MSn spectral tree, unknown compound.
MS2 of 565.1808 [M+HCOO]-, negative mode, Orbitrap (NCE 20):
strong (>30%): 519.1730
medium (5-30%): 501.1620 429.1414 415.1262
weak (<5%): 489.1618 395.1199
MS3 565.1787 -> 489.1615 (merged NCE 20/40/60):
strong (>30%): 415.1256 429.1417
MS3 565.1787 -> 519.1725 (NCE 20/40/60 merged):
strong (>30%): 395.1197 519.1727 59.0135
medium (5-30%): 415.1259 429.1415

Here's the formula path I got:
C27H28F3N2O8- -(CH2O2)-> C26H26F3N2O6-
Question: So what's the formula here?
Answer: C26H27F3N2O6
Question: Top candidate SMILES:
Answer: CC(C)(CO)c1cc2cc(NC(=O)C3(c4ccc5c(c4)OC(F)(F)O5)CC3)c(F)cc2n1CC(O)CO
Question: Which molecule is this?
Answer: Tezacaftor
